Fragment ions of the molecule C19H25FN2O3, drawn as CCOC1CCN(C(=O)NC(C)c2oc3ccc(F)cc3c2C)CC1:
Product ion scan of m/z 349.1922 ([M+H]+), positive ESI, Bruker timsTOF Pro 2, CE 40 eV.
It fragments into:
# m/z (Th)	Rel. Int.	assignment
84.0813	22.5	C5H10N+
100.0399	2.7
109.0454	5.4	C7H6F+
112.1126	7.6	C7H14N+
128.0710	31.0	C6H10NO2+
149.0404	10.2	C9H6FO+
149.0769	8.4	C10H10F+
156.1026	16.0	C8H14NO2+
162.0480	3.5	C10H7FO+
177.0714	100.0	C11H10FO+
Collision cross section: 187.1
